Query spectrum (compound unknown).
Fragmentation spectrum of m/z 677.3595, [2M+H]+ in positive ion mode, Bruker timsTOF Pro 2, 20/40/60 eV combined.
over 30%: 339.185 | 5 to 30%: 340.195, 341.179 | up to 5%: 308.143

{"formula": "C16H26N4O2S", "smiles": "CNS(=O)(=O)c1ccc(N2CCC3(CCN(C)CC3)CC2)nc1"}
